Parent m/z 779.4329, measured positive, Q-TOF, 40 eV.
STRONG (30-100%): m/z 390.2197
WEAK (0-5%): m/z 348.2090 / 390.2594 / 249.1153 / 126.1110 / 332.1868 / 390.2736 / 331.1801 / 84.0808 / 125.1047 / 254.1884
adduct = [2M+H]+
formula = C21H28FN3O3
rdbe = 9
groups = amide; benzene ring; piperidine; aryl fluoride
smiles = CC(=O)NC1CCCN(C(=O)C2CCCN(C(=O)Cc3ccc(F)cc3)C2)C1
